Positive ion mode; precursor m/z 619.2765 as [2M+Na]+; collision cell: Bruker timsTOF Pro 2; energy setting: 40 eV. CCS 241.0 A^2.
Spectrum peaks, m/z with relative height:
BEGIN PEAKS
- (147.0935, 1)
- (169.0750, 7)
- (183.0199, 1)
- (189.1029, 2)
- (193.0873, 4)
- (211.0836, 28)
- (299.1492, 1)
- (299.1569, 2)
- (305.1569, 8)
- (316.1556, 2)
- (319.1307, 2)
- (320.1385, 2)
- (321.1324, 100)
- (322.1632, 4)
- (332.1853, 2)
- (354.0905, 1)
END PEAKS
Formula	C16H18N4O2
Smiles	CC1CC(=O)Nc2ccccc2N1Cc1nc(C2CC2)no1
